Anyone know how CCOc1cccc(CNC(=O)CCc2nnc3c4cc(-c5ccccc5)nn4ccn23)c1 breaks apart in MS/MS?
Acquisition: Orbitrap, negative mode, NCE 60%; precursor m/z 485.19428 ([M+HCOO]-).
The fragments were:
strong (>30%): 44.99767 234.07747 288.08822
medium (5-30%): 168.05591 204.10197 260.09259 262.10870 264.08823
